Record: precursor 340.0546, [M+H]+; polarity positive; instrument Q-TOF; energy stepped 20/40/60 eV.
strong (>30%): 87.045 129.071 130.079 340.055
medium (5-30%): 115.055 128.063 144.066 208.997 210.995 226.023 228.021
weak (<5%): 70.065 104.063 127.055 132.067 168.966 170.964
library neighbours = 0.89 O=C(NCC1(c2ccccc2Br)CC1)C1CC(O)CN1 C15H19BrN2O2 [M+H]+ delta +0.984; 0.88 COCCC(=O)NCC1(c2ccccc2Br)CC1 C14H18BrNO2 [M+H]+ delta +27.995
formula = C15H18BrNO3
fragments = 226.023 C10H13BrN+; 208.997 C10H10Br+; 144.066 C6H10NO3+; 130.079 C10H10+; 129.071 C10H9+; 128.063 C10H8+; 115.055 C9H7+; 87.045 C4H7O2+
groups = amide; benzene ring; pyrrolidine; aryl bromide
smiles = O=C(C1COCCO1)N1CCCC1c1cccc(Br)c1
